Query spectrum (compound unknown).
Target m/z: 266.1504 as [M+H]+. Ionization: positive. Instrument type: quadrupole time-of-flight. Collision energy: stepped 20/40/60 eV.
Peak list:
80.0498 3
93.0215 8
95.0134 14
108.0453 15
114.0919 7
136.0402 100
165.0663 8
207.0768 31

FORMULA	C13H19N3O3
GROUPS	amide; methoxy; pyridine
SMILES	CCCNC(=O)CCNC(=O)c1ccc(OC)nc1
NAME	3-[(6-methoxypyridin-3-yl)formamido]-N-propylpropanamide
